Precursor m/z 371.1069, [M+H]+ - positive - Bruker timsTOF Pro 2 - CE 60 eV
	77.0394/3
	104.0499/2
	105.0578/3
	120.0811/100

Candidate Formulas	C12H23F4O4PS (+1.5 ppm), C19H18N2O4S (+2.4 ppm), C15H20ClN4O3P (+9.4 ppm); 137 CHNOPSFCl formulas within 10 ppm
Formula	C19H18N2O4S
Precursor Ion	C19H19N2O4S+
Fragments	120.0811 C8H10N+
Smiles	O=c1ccc2cc(S(=O)(=O)N3CCN(c4ccccc4)CC3)ccc2o1
